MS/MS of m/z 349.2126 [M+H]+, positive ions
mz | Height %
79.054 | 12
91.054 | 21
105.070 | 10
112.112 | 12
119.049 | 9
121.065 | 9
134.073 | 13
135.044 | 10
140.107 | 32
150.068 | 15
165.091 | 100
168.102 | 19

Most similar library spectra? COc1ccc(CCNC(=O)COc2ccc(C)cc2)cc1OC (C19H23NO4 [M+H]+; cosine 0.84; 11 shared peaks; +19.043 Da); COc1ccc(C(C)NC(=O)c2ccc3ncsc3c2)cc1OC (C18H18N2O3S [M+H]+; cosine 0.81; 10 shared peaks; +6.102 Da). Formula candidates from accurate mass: C19H28N2O4 (+1.2 ppm), C17H33O5P (-3.6 ppm), C14H29ClN6O2 (+3.7 ppm), C17H33FN2S2 (-4.6 ppm); 15 CHNOPSFCl formulas within 5 ppm. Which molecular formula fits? C19H28N2O4. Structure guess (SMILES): CC(NC(=O)CN1CCCCCCC1=O)c1ccc(OC)c(OC)c1. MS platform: Orbitrap ID-X, MSn scans merged into one pseudo-MS2. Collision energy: NCE 15/20/40/60 merged.
